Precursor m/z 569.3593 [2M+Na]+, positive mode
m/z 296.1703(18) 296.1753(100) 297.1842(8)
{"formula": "C16H23N3O", "instrument": "Bruker timsTOF Pro 2", "collision_energy": "20 eV", "ccs": "243.3"}
